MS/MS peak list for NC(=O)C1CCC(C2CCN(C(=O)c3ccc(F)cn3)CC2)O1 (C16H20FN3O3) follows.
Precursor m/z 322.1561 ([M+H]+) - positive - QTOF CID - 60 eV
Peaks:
MZ                   RelativeIntensity    ion
76.0191              88
77.0393              28
91.0550              77
96.0251              999                  C5H3FN+
114.0359             29
124.0200             154                  C6H3FNO+
